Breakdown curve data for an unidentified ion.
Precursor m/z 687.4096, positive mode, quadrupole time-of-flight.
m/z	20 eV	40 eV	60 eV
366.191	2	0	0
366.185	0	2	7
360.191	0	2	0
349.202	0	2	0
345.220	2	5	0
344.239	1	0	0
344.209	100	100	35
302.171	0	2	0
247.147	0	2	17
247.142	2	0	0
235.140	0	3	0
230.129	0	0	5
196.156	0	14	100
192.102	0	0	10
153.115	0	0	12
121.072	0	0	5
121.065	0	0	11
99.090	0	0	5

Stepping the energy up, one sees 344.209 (C18H26N5O2+) lose its lead to 196.156 (C9H18N5+).
{"adduct": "[2M+H]+", "fragments": "344.209 C18H26N5O2+; 196.156 C9H18N5+; 153.115 C7H13N4+; 121.065 C8H9O+", "formula": "C18H25N5O2", "smiles": "CCc1nc(CN2CCN(C(=O)Cc3ccc(OC)cc3)CC2)n[nH]1", "name": "1-{4-[(5-ethyl-1H-1,2,4-triazol-3-yl)methyl]piperazin-1-yl}-2-(4-methoxyphenyl)ethan-1-one"}
